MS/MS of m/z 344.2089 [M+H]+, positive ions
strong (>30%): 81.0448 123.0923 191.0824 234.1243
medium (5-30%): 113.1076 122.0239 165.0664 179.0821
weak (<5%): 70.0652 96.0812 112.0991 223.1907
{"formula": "C18H25N5O2", "smiles": "CC(C)n1ccnc1CN1CCCN(C(=O)c2cccnc2O)CC1", "instrument": "Bruker timsTOF Pro 2", "collision_energy": "40 eV", "ccs": "177.5"}
